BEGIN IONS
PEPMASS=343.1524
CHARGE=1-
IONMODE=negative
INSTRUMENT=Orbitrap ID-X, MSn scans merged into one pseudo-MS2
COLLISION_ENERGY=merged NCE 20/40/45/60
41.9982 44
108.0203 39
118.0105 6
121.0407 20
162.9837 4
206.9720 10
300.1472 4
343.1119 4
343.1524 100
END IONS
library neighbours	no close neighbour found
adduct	[M-H]-
candidate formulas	C16H20N6O3 (0.0 ppm), C14H22F2N6S (+0.6 ppm), C9H26ClN8O2P (-2.4 ppm), C11H23F3N6OS (-2.7 ppm), C11H29ClN6S2 (+3.8 ppm); 30 CHNOPSFCl formulas within 5 ppm
formula	C16H20N6O3
diagnostic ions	41.9982 = cyanate
smiles	NC(=O)c1ccc(C(=O)Nc2cnn(CCN3CCOCC3)c2)nc1
